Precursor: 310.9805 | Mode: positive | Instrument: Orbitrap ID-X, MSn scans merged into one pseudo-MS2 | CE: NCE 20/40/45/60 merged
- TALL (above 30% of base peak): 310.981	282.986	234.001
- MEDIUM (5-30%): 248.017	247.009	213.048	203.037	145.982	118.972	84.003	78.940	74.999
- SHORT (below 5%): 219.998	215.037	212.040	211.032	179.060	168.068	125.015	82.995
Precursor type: [M+H]+. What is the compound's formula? C13H8Cl2N2OS. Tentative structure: O=C1CN=C(c2ccccc2Cl)c2cc(Cl)sc2N1.
